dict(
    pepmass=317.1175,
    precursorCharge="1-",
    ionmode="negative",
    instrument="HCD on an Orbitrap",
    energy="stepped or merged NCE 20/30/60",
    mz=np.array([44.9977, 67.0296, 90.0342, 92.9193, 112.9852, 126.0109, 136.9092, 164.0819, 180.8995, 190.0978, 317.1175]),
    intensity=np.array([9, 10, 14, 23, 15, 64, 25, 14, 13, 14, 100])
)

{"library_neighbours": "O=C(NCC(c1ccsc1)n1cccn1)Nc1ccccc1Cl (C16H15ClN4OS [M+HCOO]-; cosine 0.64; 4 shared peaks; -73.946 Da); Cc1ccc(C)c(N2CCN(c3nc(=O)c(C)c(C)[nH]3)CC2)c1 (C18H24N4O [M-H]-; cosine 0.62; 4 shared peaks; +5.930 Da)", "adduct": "[M-H]-", "formula": "C16H19ClN4O", "smiles": "CCc1cc(=O)nc(N2CCN(c3ccccc3Cl)CC2)[nH]1"}
